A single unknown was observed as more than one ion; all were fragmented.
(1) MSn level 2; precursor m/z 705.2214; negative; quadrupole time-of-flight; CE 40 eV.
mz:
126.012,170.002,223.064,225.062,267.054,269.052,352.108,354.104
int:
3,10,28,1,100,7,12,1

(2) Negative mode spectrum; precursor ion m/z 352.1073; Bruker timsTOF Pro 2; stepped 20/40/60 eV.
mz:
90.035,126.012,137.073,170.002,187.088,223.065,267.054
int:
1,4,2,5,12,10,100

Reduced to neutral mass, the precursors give 353.1143 from 705.2214 as [2M-H]-, 353.1146 from 352.1073 as [M-H]-.
Q: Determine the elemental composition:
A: C16H20ClN3O4
Q: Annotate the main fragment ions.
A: from the [M-H]- precursor, 267.054 C12H12ClN2O3-, 223.065 C11H12ClN2O-, 187.088 C11H11N2O-, 170.002 C7H5ClNO2-, 126.012 C6H5ClN-
Q: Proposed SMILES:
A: C(=O)(O)c1cc(NC(=O)C2CCCN2C(=O)NC(C)C)ccc1Cl
Q: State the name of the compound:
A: 2-chloro-5-[(2S)-1-[(propan-2-yl)carbamoyl]pyrrolidine-2-amido]benzoic acid
